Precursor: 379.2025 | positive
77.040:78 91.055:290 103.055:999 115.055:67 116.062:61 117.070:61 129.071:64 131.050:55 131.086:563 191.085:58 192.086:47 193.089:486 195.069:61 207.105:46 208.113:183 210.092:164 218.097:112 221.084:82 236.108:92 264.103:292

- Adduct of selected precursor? [M+H]+
- So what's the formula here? C23H26N2O3
- Characteristic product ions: 77.040 = phenyl
- What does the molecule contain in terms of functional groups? amide, benzene ring, morpholine
- Which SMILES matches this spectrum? c1cccc(C2(C(=O)Nc3cc(C(=O)N4CCOCC4)ccc3C)CCC2)c1
- Annotated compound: N-[2-methyl-5-(morpholine-4-carbonyl)phenyl]-1-phenylcyclobutane-1-carboxamide
- Which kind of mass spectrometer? Bruker timsTOF Pro 2
- CE: 60 eV
- CCS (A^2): 196.7
